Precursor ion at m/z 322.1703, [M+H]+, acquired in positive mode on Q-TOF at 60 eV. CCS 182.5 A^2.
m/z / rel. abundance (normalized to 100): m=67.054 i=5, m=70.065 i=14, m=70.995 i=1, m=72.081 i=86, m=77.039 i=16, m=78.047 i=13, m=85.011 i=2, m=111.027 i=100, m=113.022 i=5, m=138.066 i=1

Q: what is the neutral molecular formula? C15H23N5OS. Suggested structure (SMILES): Cc1ccc(CN(C)C(=O)Nc2cnn(CCN(C)C)c2)s1.
